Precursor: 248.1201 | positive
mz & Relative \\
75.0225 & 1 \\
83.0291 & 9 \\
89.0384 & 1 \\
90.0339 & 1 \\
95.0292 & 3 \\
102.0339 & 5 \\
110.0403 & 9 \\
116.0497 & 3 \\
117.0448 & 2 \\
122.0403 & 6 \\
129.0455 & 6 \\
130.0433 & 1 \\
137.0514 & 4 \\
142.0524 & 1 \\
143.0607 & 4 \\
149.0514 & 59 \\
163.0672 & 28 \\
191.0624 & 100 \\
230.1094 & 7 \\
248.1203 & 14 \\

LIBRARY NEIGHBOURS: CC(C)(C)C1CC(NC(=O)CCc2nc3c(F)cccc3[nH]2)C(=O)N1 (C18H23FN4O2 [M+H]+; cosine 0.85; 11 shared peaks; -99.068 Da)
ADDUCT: [M+H]+
CANDIDATE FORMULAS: C15H18ClN (+0.2 ppm), C13H14FN3O (+3.0 ppm), C7H16F3N3O3 (-6.3 ppm), C6H11F2N9 (+9.2 ppm); 11 CHNOPSFCl formulas within 10 ppm
FORMULA: C13H14FN3O
PRECURSOR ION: C13H15FN3O+
FRAGMENTS: 230.1094 C13H13FN3+, 191.0624 C10H8FN2O+, 163.0672 C9H8FN2+, 149.0514 C8H6FN2+, 143.0607 C9H7N2+, 137.0514 C7H6FN2+, 116.0497 C8H6N+, 102.0339 C7H4N+
GROUPS: amide, benzene ring, imidazole, aryl fluoride
SMILES: N(C(=O)CCc1nc2c(F)cccc2[nH]1)C1CC1
INSTRUMENT: Bruker timsTOF Pro 2
COLLISION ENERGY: stepped 20/40/60 eV
CCS: 155.4
